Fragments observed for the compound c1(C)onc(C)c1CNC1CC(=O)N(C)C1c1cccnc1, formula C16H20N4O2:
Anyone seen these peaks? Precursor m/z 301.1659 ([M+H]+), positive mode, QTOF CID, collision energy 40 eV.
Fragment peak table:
large (over 30%): 110.0608 94.0660 123.0923 175.0870
medium (5 to 30%): 92.0506 68.0508 119.0619 118.0656 96.0454 133.0763 147.0928 161.0713 192.1129 121.0762
small (up to 5%): 80.0504 135.0921
CCS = 167.8
